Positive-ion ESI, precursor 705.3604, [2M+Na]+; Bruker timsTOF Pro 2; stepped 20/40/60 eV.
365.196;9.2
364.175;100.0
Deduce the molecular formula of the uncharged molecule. C18H23N5O2
Note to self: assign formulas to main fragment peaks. 364.175 C18H23N5NaO2+
